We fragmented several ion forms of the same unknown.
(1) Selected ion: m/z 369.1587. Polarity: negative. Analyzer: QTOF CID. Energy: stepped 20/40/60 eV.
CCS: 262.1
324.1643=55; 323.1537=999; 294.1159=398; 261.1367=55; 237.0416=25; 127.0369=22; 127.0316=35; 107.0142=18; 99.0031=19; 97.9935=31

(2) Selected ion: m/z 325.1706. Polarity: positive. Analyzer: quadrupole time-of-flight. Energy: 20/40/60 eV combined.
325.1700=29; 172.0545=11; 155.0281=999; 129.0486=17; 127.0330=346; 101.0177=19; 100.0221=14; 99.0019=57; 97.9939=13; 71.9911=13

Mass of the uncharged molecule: 324.1605 from 369.1587 as [M+HCOO]-, 324.1633 from 325.1706 as [M+H]+.
- What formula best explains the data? C15H24N4O2S
- What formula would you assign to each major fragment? from the [M+HCOO]- precursor, 324.1643 C15H24N4O2S-; 323.1537 C15H23N4O2S-
- Report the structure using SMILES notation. c1nc(NCC)sc1C(=O)NC1CCC(=O)NC1C(C)(C)C
